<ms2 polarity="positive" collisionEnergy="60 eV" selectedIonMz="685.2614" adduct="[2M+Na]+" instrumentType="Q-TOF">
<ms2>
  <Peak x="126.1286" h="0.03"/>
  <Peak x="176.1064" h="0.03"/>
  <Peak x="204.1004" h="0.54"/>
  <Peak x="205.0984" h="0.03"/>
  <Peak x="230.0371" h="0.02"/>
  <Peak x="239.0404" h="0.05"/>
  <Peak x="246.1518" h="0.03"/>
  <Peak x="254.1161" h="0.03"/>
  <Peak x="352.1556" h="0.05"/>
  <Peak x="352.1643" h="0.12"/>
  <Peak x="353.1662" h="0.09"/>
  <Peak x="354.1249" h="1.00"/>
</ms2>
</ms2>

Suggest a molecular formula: C17H21N3O2S. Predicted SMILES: O=C(CC1CCCCC1)NCC(=O)Nc1nc2ccccc2s1.
